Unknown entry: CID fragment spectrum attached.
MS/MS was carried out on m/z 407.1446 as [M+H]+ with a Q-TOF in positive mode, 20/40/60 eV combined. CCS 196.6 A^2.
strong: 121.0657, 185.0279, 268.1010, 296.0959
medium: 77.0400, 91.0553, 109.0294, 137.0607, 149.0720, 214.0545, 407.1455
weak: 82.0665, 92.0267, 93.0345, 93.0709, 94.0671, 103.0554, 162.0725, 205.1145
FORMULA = C20H23FN2O4S
SMILES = CCOc1ccc(S(=O)(=O)N2CCC(C(=O)Nc3ccc(F)cc3)CC2)cc1
NAME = 1-(4-ethoxybenzenesulfonyl)-N-(4-fluorophenyl)piperidine-4-carboxamide
